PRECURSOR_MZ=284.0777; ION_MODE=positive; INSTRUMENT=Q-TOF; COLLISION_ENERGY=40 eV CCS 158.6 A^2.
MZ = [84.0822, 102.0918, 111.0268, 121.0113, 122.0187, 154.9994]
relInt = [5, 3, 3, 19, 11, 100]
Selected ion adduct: [M+H]+
Top-ranked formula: C13H17NO2S2
State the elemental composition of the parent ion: C13H18NO2S2+
Structure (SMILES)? OC1CCCN(C(=O)C2SCCc3sccc32)C1
Q: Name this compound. 1-{4H,6H,7H-thieno[3,2-c]thiopyran-4-carbonyl}piperidin-3-ol
